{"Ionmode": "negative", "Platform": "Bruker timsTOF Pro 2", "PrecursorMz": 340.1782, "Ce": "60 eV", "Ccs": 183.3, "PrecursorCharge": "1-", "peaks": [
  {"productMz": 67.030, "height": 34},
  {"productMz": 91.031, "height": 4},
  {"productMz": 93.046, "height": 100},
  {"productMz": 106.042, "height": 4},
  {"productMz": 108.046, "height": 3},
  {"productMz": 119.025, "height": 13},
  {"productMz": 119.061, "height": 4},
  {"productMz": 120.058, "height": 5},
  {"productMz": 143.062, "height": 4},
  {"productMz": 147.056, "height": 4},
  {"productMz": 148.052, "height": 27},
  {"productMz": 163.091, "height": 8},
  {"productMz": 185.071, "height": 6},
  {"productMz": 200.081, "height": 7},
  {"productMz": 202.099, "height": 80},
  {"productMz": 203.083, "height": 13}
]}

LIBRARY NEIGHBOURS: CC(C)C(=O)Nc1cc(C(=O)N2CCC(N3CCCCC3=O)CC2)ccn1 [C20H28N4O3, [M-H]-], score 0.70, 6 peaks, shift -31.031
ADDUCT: [M-H]-
FORMULA: C18H23N5O2
FRAGMENTS: 203.083 C11H11N2O2-; 202.099 C11H12N3O-; 148.052 C7H6N3O-; 93.046 C5H5N2-; 67.030 C3H3N2-
NAME: 2-methyl-N-{4-[4-(1H-pyrazol-1-yl)piperidine-1-carbonyl]pyridin-2-yl}propanamide
SMILES: CC(C)C(=O)Nc1cc(C(=O)N2CCC(n3cccn3)CC2)ccn1
